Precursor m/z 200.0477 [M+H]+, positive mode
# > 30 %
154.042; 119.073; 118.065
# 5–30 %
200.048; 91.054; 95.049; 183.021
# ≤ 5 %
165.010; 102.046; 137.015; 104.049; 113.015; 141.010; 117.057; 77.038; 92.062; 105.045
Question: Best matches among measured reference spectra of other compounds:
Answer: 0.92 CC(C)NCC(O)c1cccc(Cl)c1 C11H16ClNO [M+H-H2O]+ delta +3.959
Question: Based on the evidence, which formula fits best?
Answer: C9H10ClNO2
Question: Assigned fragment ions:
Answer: 183.021 C9H8ClO2+, 154.042 C8H9ClN+, 119.073 C8H9N+, 118.065 C8H8N+, 91.054 C7H7+
Question: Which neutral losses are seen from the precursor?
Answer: H3N (ammonia) to 183.021, CH2O2 (formic acid (or H2O + CO)) to 154.042
Question: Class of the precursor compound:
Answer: Carboxylic acids and derivatives / Amino acids, peptides, and analogues
Question: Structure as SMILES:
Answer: NC(Cc1ccc(Cl)cc1)C(=O)O
Question: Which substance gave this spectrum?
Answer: Fenclonine
Question: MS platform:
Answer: Orbitrap ID-X
Question: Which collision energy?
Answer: stepped or merged NCE 15/20/60
